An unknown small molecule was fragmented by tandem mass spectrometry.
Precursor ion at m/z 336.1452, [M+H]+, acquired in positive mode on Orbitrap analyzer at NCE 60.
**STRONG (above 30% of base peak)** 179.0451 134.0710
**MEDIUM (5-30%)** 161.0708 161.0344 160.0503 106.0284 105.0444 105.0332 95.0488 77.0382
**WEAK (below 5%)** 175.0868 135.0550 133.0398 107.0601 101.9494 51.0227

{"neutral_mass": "335.1382", "diagnostic_ions": "77.0382 = phenyl", "formula": "C18H17N5O2", "smiles": "CC(C)n1ncc2ccc(NC(=O)c3cc(-c4ccco4)[nH]n3)cc21", "name": "5-(furan-2-yl)-N-[1-(propan-2-yl)-1H-indazol-6-yl]-1H-pyrazole-3-carboxamide"}
